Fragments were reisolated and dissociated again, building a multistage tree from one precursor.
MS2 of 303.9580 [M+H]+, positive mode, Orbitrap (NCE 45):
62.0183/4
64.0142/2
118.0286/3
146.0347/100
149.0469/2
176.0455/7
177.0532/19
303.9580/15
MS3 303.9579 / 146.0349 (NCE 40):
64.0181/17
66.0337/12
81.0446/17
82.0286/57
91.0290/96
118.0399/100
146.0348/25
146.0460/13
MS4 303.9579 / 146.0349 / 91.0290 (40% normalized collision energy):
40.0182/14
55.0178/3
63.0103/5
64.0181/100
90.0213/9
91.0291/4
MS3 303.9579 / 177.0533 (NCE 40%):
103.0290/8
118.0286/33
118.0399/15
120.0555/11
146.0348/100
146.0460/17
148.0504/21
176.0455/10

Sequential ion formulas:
C8H7IN3O2+, minus CH3IO gives C7H4N3O+, minus C2HNO gives C5H3N2+
C8H7IN3O2+, minus I gives C8H7N3O2+
1. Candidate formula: C8H6IN3O2
2. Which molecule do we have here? METHYL 3-IODO-1H-PYRAZOLO[3,4-B]PYRIDINE-5-CARBOXYLATE
3. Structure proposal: COC(=O)c1cnc2n[nH]c(I)c2c1
